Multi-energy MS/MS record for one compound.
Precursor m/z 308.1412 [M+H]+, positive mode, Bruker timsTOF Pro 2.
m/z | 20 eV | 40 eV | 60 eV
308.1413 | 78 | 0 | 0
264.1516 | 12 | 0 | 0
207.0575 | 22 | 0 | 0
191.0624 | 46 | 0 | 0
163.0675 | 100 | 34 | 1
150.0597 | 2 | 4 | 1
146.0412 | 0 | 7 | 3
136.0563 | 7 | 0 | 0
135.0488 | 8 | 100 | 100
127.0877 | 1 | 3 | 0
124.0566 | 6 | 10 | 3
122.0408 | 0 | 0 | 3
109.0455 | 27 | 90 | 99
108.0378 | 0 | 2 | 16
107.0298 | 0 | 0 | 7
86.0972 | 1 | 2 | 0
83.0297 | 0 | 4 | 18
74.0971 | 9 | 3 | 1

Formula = C15H18FN3O3
Smiles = CCN(CC)C(=O)Cn1c(Cc2ccc(F)cc2)noc1=O
